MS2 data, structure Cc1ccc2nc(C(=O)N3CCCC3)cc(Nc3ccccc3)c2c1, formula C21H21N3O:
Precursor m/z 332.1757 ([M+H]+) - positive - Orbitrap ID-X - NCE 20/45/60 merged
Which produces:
91.0538	2
130.0647	8
206.0961	2
218.0836	9
232.0993	6
233.1072	83
251.1178	37
332.1755	100
